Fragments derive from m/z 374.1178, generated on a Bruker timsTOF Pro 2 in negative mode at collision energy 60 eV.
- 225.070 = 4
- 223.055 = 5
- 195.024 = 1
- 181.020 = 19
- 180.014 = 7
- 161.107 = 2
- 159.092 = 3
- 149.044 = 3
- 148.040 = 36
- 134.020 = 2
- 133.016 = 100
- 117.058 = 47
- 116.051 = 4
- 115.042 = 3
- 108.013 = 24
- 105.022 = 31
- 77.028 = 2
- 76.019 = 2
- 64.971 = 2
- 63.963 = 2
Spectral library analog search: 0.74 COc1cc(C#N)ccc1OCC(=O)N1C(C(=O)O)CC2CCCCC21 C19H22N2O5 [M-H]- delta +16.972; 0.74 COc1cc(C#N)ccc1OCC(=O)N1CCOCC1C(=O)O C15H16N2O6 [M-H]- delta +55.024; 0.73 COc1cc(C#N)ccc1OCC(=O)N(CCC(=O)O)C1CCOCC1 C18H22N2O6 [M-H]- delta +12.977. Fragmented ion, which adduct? [M-H]-. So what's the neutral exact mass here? 375.1253. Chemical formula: C18H21N3O4S. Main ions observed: 148.040 C8H6NO2-; 133.016 C7H3NO2-; 105.022 C6H3NO-. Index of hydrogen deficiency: 10. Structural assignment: c12ccc(S(=O)(=O)NCC)cc1N(C(=O)Cc1ccc(OC)cn1)CC2. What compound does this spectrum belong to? N-ethyl-1-[2-(5-methoxypyridin-2-yl)acetyl]-2,3-dihydro-1H-indole-6-sulfonamide.
